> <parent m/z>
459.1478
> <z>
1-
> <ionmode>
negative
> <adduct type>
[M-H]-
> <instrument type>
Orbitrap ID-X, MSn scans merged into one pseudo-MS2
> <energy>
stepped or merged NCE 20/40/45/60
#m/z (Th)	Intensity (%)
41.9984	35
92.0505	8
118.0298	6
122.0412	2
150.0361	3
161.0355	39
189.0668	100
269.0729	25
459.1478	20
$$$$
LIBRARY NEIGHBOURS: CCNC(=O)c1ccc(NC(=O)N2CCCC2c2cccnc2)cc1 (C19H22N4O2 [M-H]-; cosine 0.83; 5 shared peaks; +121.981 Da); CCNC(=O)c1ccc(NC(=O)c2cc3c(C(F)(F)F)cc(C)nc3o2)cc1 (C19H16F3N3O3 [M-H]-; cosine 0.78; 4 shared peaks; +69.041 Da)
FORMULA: C25H21FN4O4
PRECURSOR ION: C25H20FN4O4-
FRAGMENTS: 269.0729 C15H10FN2O2-, 189.0668 C10H9N2O2-, 161.0355 C8H5N2O2-, 92.0505 C6H6N-, 41.9984 CNO-
SMILES: c1cc(F)ccc1CNC(=O)c1ccc(NC(=O)c2ccc3c(=O)n(CC)c(=O)[nH]c3c2)cc1
